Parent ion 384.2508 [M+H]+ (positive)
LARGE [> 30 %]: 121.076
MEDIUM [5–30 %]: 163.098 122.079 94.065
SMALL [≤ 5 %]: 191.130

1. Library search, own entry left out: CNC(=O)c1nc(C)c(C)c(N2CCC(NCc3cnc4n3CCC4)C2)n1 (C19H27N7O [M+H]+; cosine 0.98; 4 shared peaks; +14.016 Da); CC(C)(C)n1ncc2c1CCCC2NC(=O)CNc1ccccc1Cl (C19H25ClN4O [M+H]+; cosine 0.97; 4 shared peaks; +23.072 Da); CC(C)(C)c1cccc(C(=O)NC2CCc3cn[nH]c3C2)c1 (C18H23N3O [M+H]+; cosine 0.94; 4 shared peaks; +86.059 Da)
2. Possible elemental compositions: C20H29N7O (+0.4 ppm), C14H31F2N7O3 (-5.5 ppm), C12H30FN9O4 (+7.9 ppm), C18H39Cl2N3O (-9.1 ppm); 36 CHNOPSFCl formulas within 10 ppm
3. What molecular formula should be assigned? C20H29N7O
4. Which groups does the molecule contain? amide; secondary amine; pyrrolidine; imidazole; pyrimidine
5. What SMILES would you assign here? Cc1nc(C(=O)N(C)C)nc(N2CCC(NCc3cnc4n3CCC4)C2)c1C
6. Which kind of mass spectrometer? Bruker timsTOF Pro 2
7. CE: 60 eV
8. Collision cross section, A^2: 185.2
